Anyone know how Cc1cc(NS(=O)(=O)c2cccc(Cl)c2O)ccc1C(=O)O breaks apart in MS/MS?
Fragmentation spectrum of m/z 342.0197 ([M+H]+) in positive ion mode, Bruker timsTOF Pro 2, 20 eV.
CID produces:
| m/z (Th) | int (%) | Annotation |
| :-: | :-: | :-: |
| 104.047 | 2 |  |
| 106.065 | 5 | C7H8N+ |
| 107.073 | 25 | C7H9N+ |
| 134.060 | 31 | C8H8NO+ |
| 151.063 | 100 | C8H9NO2+ |
| 152.062 | 3 |  |
| 152.072 | 4 | C8H10NO2+ |
| 165.065 | 4 |  |
Collision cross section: 172.2
